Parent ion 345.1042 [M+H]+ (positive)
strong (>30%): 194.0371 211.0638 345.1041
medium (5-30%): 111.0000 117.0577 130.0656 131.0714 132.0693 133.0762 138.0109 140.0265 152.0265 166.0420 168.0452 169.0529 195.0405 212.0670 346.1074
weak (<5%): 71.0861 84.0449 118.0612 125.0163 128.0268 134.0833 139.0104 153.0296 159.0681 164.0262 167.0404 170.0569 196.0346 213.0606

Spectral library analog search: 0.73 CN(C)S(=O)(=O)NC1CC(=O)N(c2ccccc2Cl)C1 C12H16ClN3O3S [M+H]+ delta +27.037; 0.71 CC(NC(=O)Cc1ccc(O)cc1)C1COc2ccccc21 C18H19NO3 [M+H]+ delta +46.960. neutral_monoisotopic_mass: 344.0961. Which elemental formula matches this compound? C15H21ClN2O3S. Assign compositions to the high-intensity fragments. 211.0638 C10H12ClN2O+, 194.0371 C10H9ClNO+, 152.0265 C8H7ClN+. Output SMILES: CC(C)(C)CS(=O)(=O)NC1CC(=O)N(c2ccccc2Cl)C1. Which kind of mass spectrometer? Bruker timsTOF Pro 2. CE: stepped 20/40/60 eV. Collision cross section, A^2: 177.1.
